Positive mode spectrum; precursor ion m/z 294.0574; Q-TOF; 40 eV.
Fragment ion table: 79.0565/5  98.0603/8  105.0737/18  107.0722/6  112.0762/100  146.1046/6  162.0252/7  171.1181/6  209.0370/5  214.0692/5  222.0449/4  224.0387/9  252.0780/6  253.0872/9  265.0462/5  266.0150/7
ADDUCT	[M+Na]+
FORMULA	C12H14FNO3S
SMILES	O=C(NCCS(=O)(=O)c1ccccc1F)C1CC1
